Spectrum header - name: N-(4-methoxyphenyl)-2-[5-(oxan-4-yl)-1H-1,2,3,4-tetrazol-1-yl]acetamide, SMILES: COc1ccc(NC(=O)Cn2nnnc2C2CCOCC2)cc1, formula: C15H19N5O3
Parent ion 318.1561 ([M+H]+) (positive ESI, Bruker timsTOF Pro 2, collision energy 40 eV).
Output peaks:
strong (>30%): 122.060 [C7H8NO+] 123.068 [C5H7N4+]
medium (5-30%): 94.066 [C6H8N+] 95.049 [C6H7O+] 108.044 [C6H6NO+] 124.077 [C7H10NO+] 136.076 [C8H10NO+] 218.119
CCS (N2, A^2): 179.2
